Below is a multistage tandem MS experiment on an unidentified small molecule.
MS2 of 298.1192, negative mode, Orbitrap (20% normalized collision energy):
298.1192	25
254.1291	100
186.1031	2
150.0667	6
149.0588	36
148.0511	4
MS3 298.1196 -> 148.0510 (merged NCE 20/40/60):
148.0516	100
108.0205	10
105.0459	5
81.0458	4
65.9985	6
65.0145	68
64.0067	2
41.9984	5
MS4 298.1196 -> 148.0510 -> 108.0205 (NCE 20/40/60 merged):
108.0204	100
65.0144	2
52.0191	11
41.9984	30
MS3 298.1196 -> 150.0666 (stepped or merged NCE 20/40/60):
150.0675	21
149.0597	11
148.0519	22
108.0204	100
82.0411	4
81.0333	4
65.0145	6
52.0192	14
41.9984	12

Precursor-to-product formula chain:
C16H16N3O3- -(C9H10O2)-> C7H6N3O- -(C3H4)-> C4H2N3O-
C16H16N3O3- -(C9H8O2)-> C7H8N3O-
{"adduct": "[M-H]-", "formula": "C16H17N3O3", "smiles": "CC(c1ccccc1)n1ccc(NC(=O)C2(C(=O)O)CC2)n1"}
